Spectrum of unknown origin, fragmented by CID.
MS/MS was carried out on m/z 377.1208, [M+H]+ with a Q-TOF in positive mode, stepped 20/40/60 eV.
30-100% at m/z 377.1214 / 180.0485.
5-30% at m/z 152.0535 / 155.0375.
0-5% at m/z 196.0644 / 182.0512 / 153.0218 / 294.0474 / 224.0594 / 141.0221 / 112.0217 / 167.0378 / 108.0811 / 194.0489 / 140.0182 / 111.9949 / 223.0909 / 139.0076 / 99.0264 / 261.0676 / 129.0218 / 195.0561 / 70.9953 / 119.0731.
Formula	C18H21ClN4OS
Smiles	Cc1nc(CC2CC2)sc1C(=O)N1CCN(c2ncccc2Cl)CC1
